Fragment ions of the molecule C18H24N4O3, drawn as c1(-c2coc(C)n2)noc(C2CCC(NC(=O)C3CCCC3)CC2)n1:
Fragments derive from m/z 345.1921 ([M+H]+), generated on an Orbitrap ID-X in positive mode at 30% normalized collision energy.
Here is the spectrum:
# mass | Abundance
69.0698 | 58.8
81.0699 | 16.4
97.0648 | 9.8
114.0914 | 2.6
124.0506 | 10.4
126.0913 | 5.7
232.1082 | 61.2
244.1560 | 2.1
249.1348 | 100.0
345.1917 | 2.6
